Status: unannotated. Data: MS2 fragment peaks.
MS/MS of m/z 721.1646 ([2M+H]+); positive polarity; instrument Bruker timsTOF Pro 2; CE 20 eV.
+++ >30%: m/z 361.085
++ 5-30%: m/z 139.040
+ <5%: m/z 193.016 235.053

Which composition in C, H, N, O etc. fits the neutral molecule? C17H16N2O5S. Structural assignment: Cc1oc(CN(C)C(=O)c2ccc3c(c2)NC(=O)CS3)cc1C(=O)O.
